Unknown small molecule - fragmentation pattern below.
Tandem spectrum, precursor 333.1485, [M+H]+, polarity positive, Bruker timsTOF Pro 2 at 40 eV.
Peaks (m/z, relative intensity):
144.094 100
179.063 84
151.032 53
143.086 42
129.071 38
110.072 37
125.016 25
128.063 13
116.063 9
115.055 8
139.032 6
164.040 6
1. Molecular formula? C17H21ClN4O
2. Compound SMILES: Cc1nnc(C(C)NC(=O)C2(c3cccc(Cl)c3)CC(C)C2)[nH]1
3. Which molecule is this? 1-(3-chlorophenyl)-3-methyl-N-[1-(5-methyl-4H-1,2,4-triazol-3-yl)ethyl]cyclobutane-1-carboxamide
